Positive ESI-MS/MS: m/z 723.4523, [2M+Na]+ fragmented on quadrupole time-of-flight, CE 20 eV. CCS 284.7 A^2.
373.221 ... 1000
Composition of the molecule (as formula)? C18H30N4O3
